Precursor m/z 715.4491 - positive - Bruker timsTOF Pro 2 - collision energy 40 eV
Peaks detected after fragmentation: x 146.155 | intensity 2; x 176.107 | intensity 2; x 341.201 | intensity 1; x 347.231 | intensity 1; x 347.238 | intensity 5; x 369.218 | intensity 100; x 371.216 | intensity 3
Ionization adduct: [2M+Na]+. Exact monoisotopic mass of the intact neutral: 346.2290. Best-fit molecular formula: C17H34N2O3S. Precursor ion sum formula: C34H68N4NaO6S2+. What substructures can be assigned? alcohol; urea. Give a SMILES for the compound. C(=O)(NCC(C)(C)C(O)C(C)C)NC1CCCCC1S(=O)CC. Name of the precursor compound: 1-[2-(ethanesulfinyl)cyclohexyl]-3-(3-hydroxy-2,2,4-trimethylpentyl)urea.
